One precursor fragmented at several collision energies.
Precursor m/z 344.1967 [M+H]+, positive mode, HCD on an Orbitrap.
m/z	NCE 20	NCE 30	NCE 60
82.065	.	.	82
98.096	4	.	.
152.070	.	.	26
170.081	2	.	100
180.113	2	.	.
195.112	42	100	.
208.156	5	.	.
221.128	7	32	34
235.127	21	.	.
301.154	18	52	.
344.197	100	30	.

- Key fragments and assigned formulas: 301.154 C17H21N2O3+, 221.128 C12H17N2O2+, 195.112 C10H15N2O2+, 152.070 C8H10NO2+, 82.065 C5H8N+
- Suggest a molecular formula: C19H25N3O3
- Resolved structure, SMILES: COc1ccccc1N1CCN(C(=O)c2nc(C(C)C)oc2C)CC1
- Can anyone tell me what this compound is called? 1-(2-METHOXYPHENYL)-4-[5-METHYL-2-(PROPAN-2-YL)-1,3-OXAZOLE-4-CARBONYL]PIPERAZINE
